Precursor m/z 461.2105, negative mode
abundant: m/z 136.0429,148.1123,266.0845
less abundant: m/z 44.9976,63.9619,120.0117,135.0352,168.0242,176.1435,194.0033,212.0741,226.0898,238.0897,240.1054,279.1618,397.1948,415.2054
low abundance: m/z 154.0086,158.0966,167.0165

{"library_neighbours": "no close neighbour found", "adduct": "[M+HCOO]-", "formula": "C23H32N2O3S", "neutral_losses": "CH2O2 (formic acid from the adduct) to 415.2054", "groups": "amide; sulfonamide; benzene ring", "smiles": "CCc1cccc(CC)c1NC(=O)CCc1ccc(S(=O)(=O)NC(C)(C)C)cc1", "instrument": "Orbitrap ID-X", "collision_energy": "NCE 60"}
